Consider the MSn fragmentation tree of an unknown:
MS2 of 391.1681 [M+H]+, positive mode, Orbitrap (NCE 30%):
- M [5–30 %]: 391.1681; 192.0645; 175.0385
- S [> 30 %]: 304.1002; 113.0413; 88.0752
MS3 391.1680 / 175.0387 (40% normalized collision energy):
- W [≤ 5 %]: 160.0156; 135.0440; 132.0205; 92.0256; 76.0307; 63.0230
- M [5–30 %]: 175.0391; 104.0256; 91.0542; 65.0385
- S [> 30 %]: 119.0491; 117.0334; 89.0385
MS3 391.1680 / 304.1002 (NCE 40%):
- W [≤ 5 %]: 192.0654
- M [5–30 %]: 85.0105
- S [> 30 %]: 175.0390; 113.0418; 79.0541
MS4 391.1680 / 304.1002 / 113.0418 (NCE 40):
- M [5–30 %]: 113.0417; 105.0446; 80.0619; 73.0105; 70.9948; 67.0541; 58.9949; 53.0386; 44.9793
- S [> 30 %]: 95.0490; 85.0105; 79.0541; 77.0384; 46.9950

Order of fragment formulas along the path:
C20H27N2O4S+, minus C10H20N2OS gives C10H7O3+
C20H27N2O4S+, minus C4H9NO gives C16H18NO3S+, minus C10H9NO3 gives C6H9S+
Q: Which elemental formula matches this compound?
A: C20H26N2O4S
Q: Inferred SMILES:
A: COc1cccc2cc(C(=O)NCC3(N4CCOCC4)CCSCC3)oc12
